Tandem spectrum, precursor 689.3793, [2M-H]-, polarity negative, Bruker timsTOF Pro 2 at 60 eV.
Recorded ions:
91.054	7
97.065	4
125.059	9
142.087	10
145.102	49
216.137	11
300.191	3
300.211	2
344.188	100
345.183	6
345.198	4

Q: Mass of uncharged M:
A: 345.1940
Q: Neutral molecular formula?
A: C20H27NO4
Q: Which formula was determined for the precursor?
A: C40H53N2O8-
Q: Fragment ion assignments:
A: 344.188 C20H26NO4-; 145.102 C11H13-; 142.087 C7H12NO2-
Q: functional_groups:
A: carboxylic acid; amide; benzene ring; piperidine
Q: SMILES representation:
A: O=C(O)c1ccccc1CC1CCN(C(=O)CC2CCCCO2)CC1
